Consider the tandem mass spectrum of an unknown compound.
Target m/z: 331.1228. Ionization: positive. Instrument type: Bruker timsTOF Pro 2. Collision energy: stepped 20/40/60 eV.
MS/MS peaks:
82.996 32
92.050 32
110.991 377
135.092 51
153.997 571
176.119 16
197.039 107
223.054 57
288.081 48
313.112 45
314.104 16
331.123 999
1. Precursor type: [M+H]+
2. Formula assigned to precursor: C16H19N4O2S+
3. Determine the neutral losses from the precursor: H2O (water) to 313.112
4. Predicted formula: C16H18N4O2S
5. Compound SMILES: NC(=O)c1ccc(C(=O)N2CCN(Cc3ccccn3)CC2)s1
